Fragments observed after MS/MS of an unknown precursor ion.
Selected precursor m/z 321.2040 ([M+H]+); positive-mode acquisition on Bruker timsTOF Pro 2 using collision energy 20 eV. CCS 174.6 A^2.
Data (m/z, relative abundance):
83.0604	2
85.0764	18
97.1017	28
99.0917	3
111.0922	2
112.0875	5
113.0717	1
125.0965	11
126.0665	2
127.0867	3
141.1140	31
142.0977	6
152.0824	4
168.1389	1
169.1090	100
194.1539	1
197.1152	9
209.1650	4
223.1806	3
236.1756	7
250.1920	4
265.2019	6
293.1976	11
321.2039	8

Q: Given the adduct [M+H]+, what is the neutral mass? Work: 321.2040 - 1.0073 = 320.1967 Da.
Accurate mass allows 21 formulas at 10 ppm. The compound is C15H24N6O2 (+2.0 ppm, 7 rings plus double bonds).
Consistent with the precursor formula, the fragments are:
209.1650 C12H21N2O+, loss of C3H4N4O
197.1152 C7H13N6O+, loss of C8H12O
125.0965 C8H13O+, loss of C7H12N6O
97.1017 C7H13+, loss of C8H12N6O2
85.0764 C4H9N2+, loss of C11H16N4O2
Bond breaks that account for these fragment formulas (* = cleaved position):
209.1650 *N1CCN(C(=O)CC2CCCCC2)CC1
197.1152 *N1CCN(C(=O)Cn2cnnn2)CC1
125.0965 *C(=O)CC1CCCCC1
97.1017 *CC1CCCCC1
Name: 1-[4-(2-cyclohexylacetyl)piperazin-1-yl]-2-(1H-1,2,3,4-tetrazol-1-yl)ethan-1-one; Formula: C15H24N6O2; SMILES: O=C(CC1CCCCC1)N1CCN(C(=O)Cn2cnnn2)CC1
